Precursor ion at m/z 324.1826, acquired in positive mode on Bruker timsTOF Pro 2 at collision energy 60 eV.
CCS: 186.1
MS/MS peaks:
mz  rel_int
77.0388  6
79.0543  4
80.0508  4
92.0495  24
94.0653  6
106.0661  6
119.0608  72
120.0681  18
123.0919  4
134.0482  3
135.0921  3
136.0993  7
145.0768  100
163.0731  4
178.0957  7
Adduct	[M+H]+
Neutral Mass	323.1746
Precursor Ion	C18H22N5O+
Formula	C18H21N5O
Groups	amide; aniline nitrogen; pyridine; imidazole
Smiles	Cc1cccn2cc(CC(=O)NCc3ccnc(N(C)C)c3)nc12
